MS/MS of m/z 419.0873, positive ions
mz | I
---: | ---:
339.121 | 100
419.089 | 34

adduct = [M+Na]+
formula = C18H21O8P
instrument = Orbitrap ID-X
collision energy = NCE 30
